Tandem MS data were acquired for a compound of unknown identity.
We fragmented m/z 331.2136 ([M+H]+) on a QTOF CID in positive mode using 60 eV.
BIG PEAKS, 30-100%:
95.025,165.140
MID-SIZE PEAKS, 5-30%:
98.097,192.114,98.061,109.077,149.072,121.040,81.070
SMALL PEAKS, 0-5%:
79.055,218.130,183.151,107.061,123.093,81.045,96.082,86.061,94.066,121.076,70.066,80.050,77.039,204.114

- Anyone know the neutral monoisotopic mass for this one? 330.2056
- Label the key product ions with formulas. 192.114 C10H14N3O+; 165.140 C10H17N2+; 98.097 C6H12N+; 98.061 C5H8NO+; 95.025 C4H3N2O+
- Best-fit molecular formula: C18H26N4O2
- Total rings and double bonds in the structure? 8
- Suggested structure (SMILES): O=C1CCCN1CC1CCCCN1C(=O)c1ccnn1C1CCC1
